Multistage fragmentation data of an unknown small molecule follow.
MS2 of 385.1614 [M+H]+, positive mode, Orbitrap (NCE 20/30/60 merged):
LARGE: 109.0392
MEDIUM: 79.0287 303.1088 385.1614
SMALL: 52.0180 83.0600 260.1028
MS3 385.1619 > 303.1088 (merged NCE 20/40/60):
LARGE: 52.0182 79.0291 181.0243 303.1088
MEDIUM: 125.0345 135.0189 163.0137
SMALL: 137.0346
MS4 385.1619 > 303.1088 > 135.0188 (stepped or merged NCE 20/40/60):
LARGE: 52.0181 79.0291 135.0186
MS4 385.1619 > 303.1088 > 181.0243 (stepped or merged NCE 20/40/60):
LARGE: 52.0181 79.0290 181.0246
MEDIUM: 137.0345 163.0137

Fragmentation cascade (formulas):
C18H21N6O4+ -(C4H6N2)-> C14H15N4O4+ -(C8H12N2O2)-> C6H3N2O2+
Formula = C18H20N6O4
Smiles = Cn1cc(C(=O)NCC2CCN(C(=O)c3ncoc3-c3ccon3)CC2)cn1
